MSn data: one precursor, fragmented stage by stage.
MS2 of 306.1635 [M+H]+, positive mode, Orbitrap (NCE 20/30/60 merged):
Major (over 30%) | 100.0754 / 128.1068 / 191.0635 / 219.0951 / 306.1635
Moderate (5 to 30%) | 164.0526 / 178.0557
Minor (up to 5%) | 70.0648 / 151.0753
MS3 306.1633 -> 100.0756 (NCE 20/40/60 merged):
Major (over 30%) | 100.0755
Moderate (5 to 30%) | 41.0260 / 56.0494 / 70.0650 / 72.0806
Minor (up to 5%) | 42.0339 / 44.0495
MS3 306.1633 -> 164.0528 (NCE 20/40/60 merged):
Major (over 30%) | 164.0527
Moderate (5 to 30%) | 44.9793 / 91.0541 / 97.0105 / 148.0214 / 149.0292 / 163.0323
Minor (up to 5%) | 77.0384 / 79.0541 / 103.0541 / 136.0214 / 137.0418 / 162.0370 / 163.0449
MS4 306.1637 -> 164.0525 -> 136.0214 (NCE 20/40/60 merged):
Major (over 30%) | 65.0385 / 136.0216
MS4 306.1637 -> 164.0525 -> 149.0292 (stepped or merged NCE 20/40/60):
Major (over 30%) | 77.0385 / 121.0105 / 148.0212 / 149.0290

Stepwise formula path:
C16H24N3OS+ -(C11H14N2S)-> C5H10NO+
C16H24N3OS+ -(C7H14N2O)-> C9H10NS+ -(C2H4)-> C7H6NS+
C16H24N3OS+ -(C7H14N2O)-> C9H10NS+ -(CH3)-> C8H7NS+
- Proposed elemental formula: C16H23N3OS
- What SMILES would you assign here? Cc1ccc2sc(NCCCN3CCOCC3)nc2c1C
